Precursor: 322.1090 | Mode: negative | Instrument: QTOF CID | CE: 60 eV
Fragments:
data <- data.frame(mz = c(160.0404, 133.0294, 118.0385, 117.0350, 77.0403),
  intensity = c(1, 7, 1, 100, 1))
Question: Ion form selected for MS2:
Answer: [M-H]-
Question: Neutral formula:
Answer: C19H17NO4
Question: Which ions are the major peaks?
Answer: 117.0350 C8H5O-
Question: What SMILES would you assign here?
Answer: O=C(NCC(Cc1ccccc1)C(=O)O)c1coc2ccccc12
